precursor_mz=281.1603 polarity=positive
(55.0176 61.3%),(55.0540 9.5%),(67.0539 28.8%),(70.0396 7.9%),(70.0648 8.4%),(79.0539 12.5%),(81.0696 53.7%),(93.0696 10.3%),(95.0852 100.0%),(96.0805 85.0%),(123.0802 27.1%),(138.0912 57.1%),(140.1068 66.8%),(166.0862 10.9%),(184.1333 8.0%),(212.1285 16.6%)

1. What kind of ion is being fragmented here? [M+H]+
2. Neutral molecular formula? C13H20N4O3
3. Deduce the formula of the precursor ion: C13H21N4O3+
4. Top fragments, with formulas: 140.1068 C8H14NO+; 138.0912 C8H12NO+; 123.0802 C8H11O+; 96.0805 C6H10N+; 95.0852 C7H11+; 81.0696 C6H9+; 67.0539 C5H7+; 55.0176 C3H3O+
5. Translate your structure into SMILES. O=C(O)CCC1CCCN(C(=O)CCn2cncn2)C1
6. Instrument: Orbitrap ID-X
7. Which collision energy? 60% (normalized)
